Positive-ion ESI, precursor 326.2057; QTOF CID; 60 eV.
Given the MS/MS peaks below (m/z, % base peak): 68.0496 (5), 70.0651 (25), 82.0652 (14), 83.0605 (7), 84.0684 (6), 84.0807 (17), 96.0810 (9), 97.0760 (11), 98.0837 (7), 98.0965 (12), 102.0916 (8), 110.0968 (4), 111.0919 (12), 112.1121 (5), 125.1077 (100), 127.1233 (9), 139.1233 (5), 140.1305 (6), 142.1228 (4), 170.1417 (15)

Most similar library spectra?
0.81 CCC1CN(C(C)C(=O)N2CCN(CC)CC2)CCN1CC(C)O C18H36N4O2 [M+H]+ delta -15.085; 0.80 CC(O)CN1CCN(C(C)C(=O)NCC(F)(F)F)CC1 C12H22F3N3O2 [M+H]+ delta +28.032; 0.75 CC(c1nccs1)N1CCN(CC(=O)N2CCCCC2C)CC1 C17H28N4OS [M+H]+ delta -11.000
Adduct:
[M+H]+
Molecular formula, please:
C14H26F3N3O2
Deduce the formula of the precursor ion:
C14H27F3N3O2+
Note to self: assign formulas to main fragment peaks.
125.1077 C7H13N2+, 84.0807 C5H10N+, 70.0651 C4H8N+
What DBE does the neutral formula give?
2
Enter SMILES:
CCC1CN(C(C)C(=O)NCC(F)(F)F)CCN1CCOC
